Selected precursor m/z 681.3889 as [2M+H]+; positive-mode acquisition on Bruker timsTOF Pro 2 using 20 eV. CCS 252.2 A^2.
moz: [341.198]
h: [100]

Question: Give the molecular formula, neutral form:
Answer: C19H24N4O2
